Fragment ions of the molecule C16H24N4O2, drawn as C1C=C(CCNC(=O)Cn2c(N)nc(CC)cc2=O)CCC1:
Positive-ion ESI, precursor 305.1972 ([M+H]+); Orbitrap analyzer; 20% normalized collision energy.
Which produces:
126.1275	19	C8H16N+
151.0752	25
180.0767	100	C8H10N3O2+
